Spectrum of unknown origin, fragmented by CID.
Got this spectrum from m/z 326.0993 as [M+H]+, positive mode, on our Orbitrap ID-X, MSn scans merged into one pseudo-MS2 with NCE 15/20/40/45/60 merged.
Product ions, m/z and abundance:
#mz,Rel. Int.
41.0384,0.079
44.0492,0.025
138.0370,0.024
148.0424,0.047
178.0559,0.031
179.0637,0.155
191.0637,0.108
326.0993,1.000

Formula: C14H19N3O2S2
Smiles: Cc1nn(CCNS(=O)(=O)C2CC2)c(C)c1-c1cccs1
